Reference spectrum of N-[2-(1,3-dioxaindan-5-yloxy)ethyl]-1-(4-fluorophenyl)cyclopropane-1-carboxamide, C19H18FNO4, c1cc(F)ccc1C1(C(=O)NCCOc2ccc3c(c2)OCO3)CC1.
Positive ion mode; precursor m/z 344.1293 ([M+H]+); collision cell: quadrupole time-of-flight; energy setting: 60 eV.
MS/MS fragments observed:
over 30% at m/z 109.046 [C7H6F+],115.055,133.046 [C9H6F+],135.061 [C9H8F+].
up to 5% at m/z 148.057 [C9H7FN+],149.063 [C9H8FN+],162.071 [C10H9FN+],206.098 [C12H13FNO+].
Collision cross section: 184.6
